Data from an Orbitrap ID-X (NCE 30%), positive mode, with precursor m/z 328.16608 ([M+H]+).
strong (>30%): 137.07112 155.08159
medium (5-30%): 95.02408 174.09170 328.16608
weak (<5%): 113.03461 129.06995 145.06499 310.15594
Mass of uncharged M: 327.1583. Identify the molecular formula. C18H21N3O3. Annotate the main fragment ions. 174.09170 C11H12NO+; 137.07112 C7H9N2O+; 95.02408 C4H3N2O+. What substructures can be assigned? carboxylic acid, amide, benzene ring, pyrrolidine, pyrazole. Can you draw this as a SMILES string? CC(C)n1ccc(C(=O)N2CC(C(=O)O)C(c3ccccc3)C2)n1.
